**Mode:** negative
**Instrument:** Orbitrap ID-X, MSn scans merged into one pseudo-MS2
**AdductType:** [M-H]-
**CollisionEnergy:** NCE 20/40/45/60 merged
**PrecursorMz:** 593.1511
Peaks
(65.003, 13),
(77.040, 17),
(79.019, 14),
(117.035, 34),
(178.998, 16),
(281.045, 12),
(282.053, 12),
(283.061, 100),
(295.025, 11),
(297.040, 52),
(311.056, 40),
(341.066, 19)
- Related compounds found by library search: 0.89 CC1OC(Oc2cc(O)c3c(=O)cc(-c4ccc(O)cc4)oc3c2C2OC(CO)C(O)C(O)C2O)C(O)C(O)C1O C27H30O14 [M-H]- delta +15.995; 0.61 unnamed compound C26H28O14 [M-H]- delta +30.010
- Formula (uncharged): C27H30O15
- Classification: Flavonoids
- What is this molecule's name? Saponarin
- Deduced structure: O=c1cc(-c2ccc(O)cc2)oc2cc(OC3OC(CO)C(O)C(O)C3O)c(C3OC(CO)C(O)C(O)C3O)c(O)c12
- Taxa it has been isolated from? Plagiomnium cuspidatum, Hordeum vulgare and 2 more
